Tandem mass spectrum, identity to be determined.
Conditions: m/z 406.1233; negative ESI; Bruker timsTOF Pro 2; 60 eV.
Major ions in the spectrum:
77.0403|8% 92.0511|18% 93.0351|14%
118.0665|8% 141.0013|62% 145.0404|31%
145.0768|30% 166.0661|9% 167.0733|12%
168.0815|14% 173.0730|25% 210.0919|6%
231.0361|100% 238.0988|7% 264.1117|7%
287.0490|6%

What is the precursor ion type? [M-H]-
Molecular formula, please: C22H21N3O3S
Which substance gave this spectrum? N-{3-[2-(pyridin-3-yl)pyrrolidine-1-carbonyl]phenyl}benzenesulfonamide
Identify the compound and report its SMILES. O=C(c1cccc(NS(=O)(=O)c2ccccc2)c1)N1CCCC1c1cccnc1
